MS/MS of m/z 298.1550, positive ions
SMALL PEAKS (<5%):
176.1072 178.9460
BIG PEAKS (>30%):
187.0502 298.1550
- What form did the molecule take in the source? [M+H]+
- Neutral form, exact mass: 297.1477
- Which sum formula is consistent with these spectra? C17H19N3O2
- Can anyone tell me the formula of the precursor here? C17H20N3O2+
- Assign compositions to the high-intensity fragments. 187.0502 C10H7N2O2+
- How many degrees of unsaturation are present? 10
- Enter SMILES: Cc1nnc(-c2ccc(C(=O)N3CCC(C4CC4)C3)cc2)o1
- Which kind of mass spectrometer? Orbitrap ID-X
- Collision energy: NCE 20%
